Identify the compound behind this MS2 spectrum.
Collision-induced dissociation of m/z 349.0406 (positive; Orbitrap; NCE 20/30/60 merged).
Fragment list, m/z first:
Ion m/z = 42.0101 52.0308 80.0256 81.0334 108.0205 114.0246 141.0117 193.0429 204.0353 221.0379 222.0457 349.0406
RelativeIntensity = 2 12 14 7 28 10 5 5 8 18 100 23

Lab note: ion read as [M+H]+, so M = 349.0406 - 1.0073 = 348.0333 Da.
Elemental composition C16H13ClN2O3S (-0.6 ppm, RDBE 11), picked from 67 formulas within 5 ppm.
Product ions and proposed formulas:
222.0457 C10H10N2O2S+, loss of C6H4ClO
221.0379 C10H9N2O2S+, loss of C6H5ClO
204.0353 C10H8N2OS+, loss of C6H6ClO2
193.0429 C9H9N2OS+, loss of C7H5ClO2
114.0246 C4H6N2S+, loss of C12H8ClO3
81.0334 C5H5O+, loss of C11H9ClN2O2S
52.0308 C4H4+, loss of C12H10ClN2O3S
Annotated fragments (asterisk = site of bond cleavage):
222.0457 *Cc1ccc(C(=O)Nc2ncc(C)s2)o1
221.0379 *Cc1ccc(C(=O)Nc2ncc(C)s2)o1
114.0246 *Nc1ncc(C)s1
81.0334 *Cc1ccc(*)o1
Candidate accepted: Cc1cnc(NC(=O)c2ccc(COc3ccccc3Cl)o2)s1, C16H13ClN2O3S.
Other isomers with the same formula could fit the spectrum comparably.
